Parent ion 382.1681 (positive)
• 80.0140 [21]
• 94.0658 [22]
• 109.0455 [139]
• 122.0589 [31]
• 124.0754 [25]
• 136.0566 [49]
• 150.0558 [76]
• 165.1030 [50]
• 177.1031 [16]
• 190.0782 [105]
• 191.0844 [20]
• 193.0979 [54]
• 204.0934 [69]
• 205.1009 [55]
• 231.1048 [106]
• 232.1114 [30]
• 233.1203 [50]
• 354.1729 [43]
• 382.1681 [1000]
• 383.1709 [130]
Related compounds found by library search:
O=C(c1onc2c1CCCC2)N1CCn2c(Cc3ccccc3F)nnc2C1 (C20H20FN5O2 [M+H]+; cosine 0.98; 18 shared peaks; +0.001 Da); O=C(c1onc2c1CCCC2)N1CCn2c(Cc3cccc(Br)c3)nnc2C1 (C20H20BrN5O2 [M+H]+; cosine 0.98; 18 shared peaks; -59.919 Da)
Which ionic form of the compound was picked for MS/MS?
[M+H]+
Neutral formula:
C20H20FN5O2
Fragment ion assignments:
231.1048 C12H12FN4+; 190.0782 C10H9FN3+; 109.0455 C7H6F+
Peaks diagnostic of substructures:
109.0455 = fluorobenzyl
Can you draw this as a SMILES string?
O=C(c1onc2c1CCCC2)N1CCn2c(Cc3cccc(F)c3)nnc2C1
Which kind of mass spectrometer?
Bruker timsTOF Pro 2
Energy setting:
stepped 20/40/60 eV
Collision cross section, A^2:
198.2
